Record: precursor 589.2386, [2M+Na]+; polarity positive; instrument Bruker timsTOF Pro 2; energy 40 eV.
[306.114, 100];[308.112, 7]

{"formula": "C14H21NO3S", "fragments": "306.114 C14H21NNaO3S+", "rdbe": "5"}
